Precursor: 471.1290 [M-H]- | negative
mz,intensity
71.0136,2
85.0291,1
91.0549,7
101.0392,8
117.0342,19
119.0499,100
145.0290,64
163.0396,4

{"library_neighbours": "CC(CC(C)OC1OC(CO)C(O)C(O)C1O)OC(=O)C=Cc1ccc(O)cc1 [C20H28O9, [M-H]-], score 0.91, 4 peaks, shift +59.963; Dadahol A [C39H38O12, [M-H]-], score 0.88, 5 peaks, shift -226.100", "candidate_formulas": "C24H24O10 (-1.4 ppm), C20H35Cl2O4PS (-1.7 ppm), C12H27F3N6O6S2 (-4.8 ppm); 193 CHNOPSFCl formulas within 5 ppm", "formula": "C24H24O10", "fragments": "145.0290 C9H5O2-, 119.0499 C8H7O-, 117.0342 C8H5O-", "diagnostic_ions": "163.0396 = coumarate", "rdbe": "13", "smiles": "O=C(C=Cc1ccc(O)cc1)OCC1OC(OC(=Cc2ccccc2)C(=O)O)C(O)C(O)C1O", "instrument": "Orbitrap ID-X", "collision_energy": "NCE 60%"}
